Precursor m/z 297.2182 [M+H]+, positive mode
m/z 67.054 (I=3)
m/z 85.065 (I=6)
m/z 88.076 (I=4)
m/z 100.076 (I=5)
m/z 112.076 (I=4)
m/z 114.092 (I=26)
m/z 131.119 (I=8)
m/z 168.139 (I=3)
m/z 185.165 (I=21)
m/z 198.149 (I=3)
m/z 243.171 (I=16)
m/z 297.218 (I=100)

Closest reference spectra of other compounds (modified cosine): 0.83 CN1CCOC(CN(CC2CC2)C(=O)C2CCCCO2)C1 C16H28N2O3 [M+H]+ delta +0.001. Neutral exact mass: 296.2100. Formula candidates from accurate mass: C9H28N8OS (+0.8 ppm), C16H28N2O3 (+3.1 ppm), C16H28F4 (-6.0 ppm), C11H26F2N6O (-9.1 ppm); 11 CHNOPSFCl formulas within 10 ppm. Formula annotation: C16H28N2O3. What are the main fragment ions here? 243.171 C12H23N2O3+; 185.165 C10H21N2O+; 131.119 C6H15N2O+; 114.092 C6H12NO+; 112.076 C6H10NO+; 100.076 C5H10NO+; 88.076 C4H10NO+; 85.065 C5H9O+. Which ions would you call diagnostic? 100.076 = methylene-morpholinium. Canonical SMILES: CN1CCOC(CN(CC2CC2)C(=O)C2CCCOC2)C1. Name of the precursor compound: N-(cyclopropylmethyl)-N-[(4-methylmorpholin-2-yl)methyl]oxane-3-carboxamide. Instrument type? Bruker timsTOF Pro 2. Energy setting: 20/40/60 eV combined. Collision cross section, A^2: 169.3.
